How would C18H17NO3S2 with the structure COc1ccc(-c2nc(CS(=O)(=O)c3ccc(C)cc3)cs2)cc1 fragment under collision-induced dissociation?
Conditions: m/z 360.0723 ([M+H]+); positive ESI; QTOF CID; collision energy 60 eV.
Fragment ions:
+++, >30%: 134.0605. ++, 5-30%: 70.9949 / 119.0365 / 134.0184 / 190.0320 / 205.0552. +, <5%: 204.0481.
Collision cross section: 184.3
